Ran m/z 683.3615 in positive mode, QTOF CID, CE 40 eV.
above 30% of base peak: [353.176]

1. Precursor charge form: [2M+Na]+
2. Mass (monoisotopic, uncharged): 330.1856
3. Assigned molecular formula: C18H23FN4O
